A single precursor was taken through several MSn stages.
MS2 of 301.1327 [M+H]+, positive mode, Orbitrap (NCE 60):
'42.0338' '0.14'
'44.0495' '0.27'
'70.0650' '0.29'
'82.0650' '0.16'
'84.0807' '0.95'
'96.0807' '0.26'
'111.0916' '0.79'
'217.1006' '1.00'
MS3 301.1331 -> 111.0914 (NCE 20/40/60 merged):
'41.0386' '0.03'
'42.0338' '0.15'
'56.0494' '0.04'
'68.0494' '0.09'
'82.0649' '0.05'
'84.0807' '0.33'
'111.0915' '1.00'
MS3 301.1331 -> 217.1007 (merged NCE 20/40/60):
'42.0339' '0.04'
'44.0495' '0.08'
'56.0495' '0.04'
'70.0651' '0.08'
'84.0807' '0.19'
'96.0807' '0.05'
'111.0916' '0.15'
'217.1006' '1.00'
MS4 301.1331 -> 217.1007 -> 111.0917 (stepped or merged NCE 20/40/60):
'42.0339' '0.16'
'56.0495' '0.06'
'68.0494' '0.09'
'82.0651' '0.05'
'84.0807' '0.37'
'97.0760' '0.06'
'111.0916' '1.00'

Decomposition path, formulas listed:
C12H21N4O3S+ -(C6H10N2O3S)-> C6H11N2+
C12H21N4O3S+ -(C3H4N2O)-> C9H17N2O2S+ -(C3H6O2S)-> C6H11N2+
{"formula": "C12H20N4O3S", "smiles": "Cc1nnc(CN2CCCC(NS(=O)(=O)C3CC3)C2)o1"}
